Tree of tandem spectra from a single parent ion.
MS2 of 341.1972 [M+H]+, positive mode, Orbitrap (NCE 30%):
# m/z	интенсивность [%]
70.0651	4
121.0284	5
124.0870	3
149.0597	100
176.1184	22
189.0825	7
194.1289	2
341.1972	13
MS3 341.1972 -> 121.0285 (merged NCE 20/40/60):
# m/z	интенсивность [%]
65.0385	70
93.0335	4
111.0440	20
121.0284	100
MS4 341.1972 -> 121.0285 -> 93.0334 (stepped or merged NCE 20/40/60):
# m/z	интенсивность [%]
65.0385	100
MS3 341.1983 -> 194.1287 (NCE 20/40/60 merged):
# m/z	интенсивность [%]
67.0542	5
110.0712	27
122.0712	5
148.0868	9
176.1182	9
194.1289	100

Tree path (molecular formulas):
C19H25N4O2+ -(C12H20N4)-> C7H5O2+ -(CO)-> C6H5O+
formula	C19H24N4O2
smiles	C1CCN(c2ccc(C)nn2)CC1NC(=O)c1ccc(OCC)cc1
